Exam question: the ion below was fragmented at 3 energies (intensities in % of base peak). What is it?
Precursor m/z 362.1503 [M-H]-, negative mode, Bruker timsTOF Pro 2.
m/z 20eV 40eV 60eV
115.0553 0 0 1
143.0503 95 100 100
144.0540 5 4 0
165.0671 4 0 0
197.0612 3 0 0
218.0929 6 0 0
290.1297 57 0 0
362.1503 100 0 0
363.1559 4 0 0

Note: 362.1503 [C21H20N3O3-] is the top peak at low CE, replaced by 143.0503 [C10H7O-] once the energy is high.
Question: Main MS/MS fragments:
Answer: 143.0503 C10H7O-
Question: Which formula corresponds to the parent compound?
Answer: C21H21N3O3
Question: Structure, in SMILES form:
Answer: CC(Oc1cccc2ccccc12)C(=O)Nc1ccc(CNC(N)=O)cc1
